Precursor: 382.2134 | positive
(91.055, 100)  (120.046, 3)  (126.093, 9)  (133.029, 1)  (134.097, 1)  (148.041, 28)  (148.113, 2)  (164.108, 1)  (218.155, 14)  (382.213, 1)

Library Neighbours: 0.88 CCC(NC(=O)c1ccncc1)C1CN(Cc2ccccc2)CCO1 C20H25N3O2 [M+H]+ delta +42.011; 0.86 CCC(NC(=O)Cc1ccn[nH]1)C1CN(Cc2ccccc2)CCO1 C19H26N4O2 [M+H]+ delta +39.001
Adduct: [M+H]+
Formula: C22H27N3O3
Name: N1-[1-(4-benzylmorpholin-2-yl)propyl]benzene-1,3-dicarboxamide
Smiles: C1CN(Cc2ccccc2)CC(C(CC)NC(=O)c2cccc(C(N)=O)c2)O1
Instrument: Bruker timsTOF Pro 2
Collision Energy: 40 eV
Ccs: 193.8
